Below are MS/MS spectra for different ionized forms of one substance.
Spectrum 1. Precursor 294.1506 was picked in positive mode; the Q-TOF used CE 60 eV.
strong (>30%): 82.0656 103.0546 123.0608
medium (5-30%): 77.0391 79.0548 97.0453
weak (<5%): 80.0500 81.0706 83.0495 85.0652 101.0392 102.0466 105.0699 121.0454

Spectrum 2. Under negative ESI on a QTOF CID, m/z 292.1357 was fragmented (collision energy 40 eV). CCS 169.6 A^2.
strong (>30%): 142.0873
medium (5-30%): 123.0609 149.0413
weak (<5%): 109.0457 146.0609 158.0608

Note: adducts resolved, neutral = 293.1433 from 294.1506 as [M+H]+; 293.1430 from 292.1357 as [M-H]-.
- Give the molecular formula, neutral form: C16H20FNO3
- Which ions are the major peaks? from the [M+H]+ precursor, 123.0608 C8H8F+; 103.0546 C8H7+; 97.0453 C6H6F+; 82.0656 C5H8N+; 77.0391 C6H5+
- Which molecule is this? 2-{1-[2-(2-fluoro-5-methylphenyl)acetyl]piperidin-4-yl}acetic acid
- SMILES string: Cc1ccc(F)c(CC(=O)N2CCC(CC(=O)O)CC2)c1
